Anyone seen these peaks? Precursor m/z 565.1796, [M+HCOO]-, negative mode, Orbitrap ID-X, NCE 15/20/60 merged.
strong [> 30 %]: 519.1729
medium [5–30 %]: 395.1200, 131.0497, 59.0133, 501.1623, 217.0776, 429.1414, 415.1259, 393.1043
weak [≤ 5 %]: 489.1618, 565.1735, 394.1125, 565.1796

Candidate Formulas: C26H27F3N2O6 (-1.4 ppm), C19H32F4N4O4S2 (+2.5 ppm), C28H27F2N4O2P (-4.9 ppm); 226 CHNOPSFCl formulas within 5 ppm
Formula: C26H27F3N2O6
Fragments: 519.1729 C26H26F3N2O6-, 131.0497 C9H7O-, 59.0133 C2H3O2-
Neutral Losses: CH2O2 (formic acid from the adduct) to 519.1729
Name: Tezacaftor
Smiles: CC(C)(CO)c1cc2cc(NC(=O)C3(c4ccc5c(c4)OC(F)(F)O5)CC3)c(F)cc2n1CC(O)CO
